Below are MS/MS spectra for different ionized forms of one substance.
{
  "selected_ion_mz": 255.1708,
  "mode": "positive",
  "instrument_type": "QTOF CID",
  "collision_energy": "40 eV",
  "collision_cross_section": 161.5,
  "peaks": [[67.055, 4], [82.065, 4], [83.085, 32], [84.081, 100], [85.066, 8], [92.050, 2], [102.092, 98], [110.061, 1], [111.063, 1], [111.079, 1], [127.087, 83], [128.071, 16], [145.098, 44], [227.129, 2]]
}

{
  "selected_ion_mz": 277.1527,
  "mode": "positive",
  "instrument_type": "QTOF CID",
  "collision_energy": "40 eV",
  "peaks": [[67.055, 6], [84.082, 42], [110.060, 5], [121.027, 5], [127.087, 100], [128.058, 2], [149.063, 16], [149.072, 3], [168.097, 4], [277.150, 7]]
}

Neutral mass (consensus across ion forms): 254.1635 from 255.1708 as [M+H]+; 254.1635 from 277.1527 as [M+Na]+
1. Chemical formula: C13H22N2O3
2. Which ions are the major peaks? from the [M+H]+ precursor, 145.098 C6H13N2O2+; 127.087 C6H11N2O+; 102.092 C5H12NO+; 84.081 C5H10N+; 83.085 C6H11+
3. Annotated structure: NC(=O)N1CCCC1COC(=O)CC1CCCC1
